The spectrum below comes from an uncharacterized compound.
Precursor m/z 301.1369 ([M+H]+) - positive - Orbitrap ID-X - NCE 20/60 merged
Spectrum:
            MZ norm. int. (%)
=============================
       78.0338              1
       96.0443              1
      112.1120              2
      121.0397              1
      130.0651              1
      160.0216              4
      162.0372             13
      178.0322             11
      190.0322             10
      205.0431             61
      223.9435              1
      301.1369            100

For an [M+H]+ ion, the uncharged species has mass 301.1369 - 1.0073 = 300.1296 Da.
Formula: C17H20N2OS, 0.0 ppm, RDBE 9 (one of 15 candidates at 5 ppm).
What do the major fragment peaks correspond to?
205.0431 C10H9N2OS+, loss of C7H12
190.0322 C10H8NOS+, loss of C7H13N
162.0372 C9H8NS+, loss of C8H13NO
160.0216 C9H6NS+, loss of C8H15NO
Which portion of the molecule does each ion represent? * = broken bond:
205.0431 *NC(=O)c1ccc(-c2ccsc2)nc1
190.0322 *C(=O)c1ccc(-c2ccsc2)nc1
162.0372 *c1ccc(-c2ccsc2)nc1
160.0216 *c1ccc(-c2ccsc2)nc1
Conclusion: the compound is O=C(NC1CCCCCC1)c1ccc(-c2ccsc2)nc1, formula C17H20N2OS.
Exact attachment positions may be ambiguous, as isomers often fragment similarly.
